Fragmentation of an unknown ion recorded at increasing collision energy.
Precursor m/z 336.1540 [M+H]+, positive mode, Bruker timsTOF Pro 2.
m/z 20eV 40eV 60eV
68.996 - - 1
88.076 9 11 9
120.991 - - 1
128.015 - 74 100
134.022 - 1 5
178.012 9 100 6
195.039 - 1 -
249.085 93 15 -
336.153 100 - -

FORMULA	C14H20F3N3O3
SMILES	Cc1noc(C(F)(F)F)c1C(=O)NCC(C)(C)N1CCOCC1
